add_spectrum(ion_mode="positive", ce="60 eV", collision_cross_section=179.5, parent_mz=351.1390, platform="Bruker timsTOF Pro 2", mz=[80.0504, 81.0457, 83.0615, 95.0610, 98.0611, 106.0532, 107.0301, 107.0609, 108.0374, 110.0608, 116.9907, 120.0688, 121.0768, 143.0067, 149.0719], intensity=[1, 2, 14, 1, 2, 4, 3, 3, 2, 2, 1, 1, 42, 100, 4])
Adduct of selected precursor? [M+H]+
Uncharged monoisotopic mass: 350.1310
Q: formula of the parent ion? C17H21ClFN4O+
Main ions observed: 143.0067 C7H5ClF+; 107.0301 C7H4F+; 83.0615 C4H7N2+
Molecular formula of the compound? C17H20ClFN4O
Proposed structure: c1(Cl)ccc(F)c(CNCC2CC(=O)N(C)C2c2nccn2C)c1
